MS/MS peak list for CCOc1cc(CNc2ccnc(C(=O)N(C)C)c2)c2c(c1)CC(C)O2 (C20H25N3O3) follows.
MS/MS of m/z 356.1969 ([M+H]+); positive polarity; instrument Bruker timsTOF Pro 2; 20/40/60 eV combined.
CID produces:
91.055 / 12 (C7H7+), 107.086 / 8 (C8H11+), 115.055 / 8 (C9H7+), 117.070 / 10 (C9H9+), 135.081 / 43 (C9H11O+), 163.076 / 23 (C10H11O2+), 191.107 / 49 (C12H15O2+), 356.198 / 100 (C20H26N3O3+)
